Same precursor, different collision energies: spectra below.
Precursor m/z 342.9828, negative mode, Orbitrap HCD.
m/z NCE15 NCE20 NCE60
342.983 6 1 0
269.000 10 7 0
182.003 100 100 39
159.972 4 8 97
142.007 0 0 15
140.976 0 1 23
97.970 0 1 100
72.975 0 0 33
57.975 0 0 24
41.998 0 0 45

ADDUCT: [M-H]-
FORMULA: C12H10Cl2N4O2S
SMILES: Cc1n[nH]c(SCC(=O)Nc2c(Cl)cccc2Cl)nc1=O
